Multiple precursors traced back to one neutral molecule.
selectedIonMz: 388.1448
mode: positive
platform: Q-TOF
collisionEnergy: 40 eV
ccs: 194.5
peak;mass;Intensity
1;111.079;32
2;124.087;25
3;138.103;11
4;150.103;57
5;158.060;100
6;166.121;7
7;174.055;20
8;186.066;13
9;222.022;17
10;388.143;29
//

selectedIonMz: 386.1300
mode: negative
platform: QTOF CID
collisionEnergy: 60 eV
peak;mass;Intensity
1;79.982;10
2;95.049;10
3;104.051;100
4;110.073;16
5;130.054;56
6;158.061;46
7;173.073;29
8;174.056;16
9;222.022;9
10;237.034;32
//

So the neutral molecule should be 387.1375 from 388.1448 as [M+H]+; 387.1373 from 386.1300 as [M-H]-.
Molecular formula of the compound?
C18H21N5O3S
What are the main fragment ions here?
from the [M+H]+ precursor, 222.022 C10H8NO3S+, 158.060 C10H8NO+, 150.103 C8H12N3+, 138.103 C7H12N3+, 124.087 C6H10N3+
Inferred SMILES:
CCc1nc2n(n1)CC(NS(=O)(=O)c1ccc(-c3coc(C)n3)cc1)CC2
